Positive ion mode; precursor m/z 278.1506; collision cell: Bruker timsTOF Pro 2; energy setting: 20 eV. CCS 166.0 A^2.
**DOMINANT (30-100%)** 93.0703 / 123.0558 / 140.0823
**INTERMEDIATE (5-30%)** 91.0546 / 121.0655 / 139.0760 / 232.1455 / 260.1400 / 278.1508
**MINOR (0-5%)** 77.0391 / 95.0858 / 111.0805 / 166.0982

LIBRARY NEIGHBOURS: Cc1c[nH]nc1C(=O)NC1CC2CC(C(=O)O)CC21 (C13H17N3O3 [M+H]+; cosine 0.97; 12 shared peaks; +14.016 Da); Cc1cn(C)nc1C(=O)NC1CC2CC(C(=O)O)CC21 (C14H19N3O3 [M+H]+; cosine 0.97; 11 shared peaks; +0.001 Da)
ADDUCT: [M+H]+
CANDIDATE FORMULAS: C11H20FN3O4 (-1.7 ppm), C14H19N3O3 (+2.5 ppm), C12H21F2N3S (+3.2 ppm); 12 CHNOPSFCl formulas within 10 ppm
FORMULA: C14H19N3O3
FRAGMENTS: 260.1400 C14H18N3O2+; 232.1455 C13H18N3O+; 140.0823 C6H10N3O+; 123.0558 C6H7N2O+; 93.0703 C7H9+
SMILES: Cc1n[nH]c(C(=O)NC2CC3CC(C(=O)O)CC32)c1C
